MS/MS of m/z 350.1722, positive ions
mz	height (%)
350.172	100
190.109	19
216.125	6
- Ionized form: [M+H]+
- State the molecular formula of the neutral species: C18H19N7O
- Rings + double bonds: 13
- 2D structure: c1cccc2oc(N3CCN(c4ncnc5c4ncn5CC)CC3)nc12
- Which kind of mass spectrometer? Orbitrap ID-X
- Energy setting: 20% (normalized)
